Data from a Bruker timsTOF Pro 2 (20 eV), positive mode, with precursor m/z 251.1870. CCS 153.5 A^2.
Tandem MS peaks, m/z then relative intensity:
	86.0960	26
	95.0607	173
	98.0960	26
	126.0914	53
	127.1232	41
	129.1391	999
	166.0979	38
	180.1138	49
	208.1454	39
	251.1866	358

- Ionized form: [M+H]+
- Give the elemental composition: C13H22N4O
- Substructures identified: amide; tertiary amine; piperazine; pyrazole
- Structure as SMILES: CCC1CN(C)CCN1C(=O)Cc1cnn(C)c1
